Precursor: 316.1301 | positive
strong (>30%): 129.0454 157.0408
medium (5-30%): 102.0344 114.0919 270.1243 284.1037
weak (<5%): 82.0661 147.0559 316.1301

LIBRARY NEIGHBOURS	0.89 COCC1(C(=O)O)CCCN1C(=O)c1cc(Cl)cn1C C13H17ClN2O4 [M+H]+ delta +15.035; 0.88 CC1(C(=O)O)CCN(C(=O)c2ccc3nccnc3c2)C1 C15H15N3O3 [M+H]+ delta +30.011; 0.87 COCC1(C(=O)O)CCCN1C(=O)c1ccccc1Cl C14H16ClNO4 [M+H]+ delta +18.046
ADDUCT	[M+H]+
NEUTRAL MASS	315.1219
FORMULA	C16H17N3O4
FRAGMENTS	284.1037 C15H14N3O3+, 270.1243 C15H16N3O2+, 157.0408 C9H5N2O+, 129.0454 C8H5N2+, 114.0919 C6H12NO+, 82.0661 C5H8N+
NEUTRAL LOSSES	CH4O (methanol) to 284.1037, CH2O2 (formic acid (or H2O + CO)) to 270.1243
SMILES	COCC1(C(=O)O)CCCN1C(=O)c1cccc2nccnc12
INSTRUMENT	Bruker timsTOF Pro 2
COLLISION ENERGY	stepped 20/40/60 eV
CCS	167.2
